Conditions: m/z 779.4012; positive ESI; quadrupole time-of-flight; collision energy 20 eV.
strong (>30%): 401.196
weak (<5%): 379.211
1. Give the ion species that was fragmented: [2M+Na]+
2. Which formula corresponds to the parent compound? C22H26N4O2
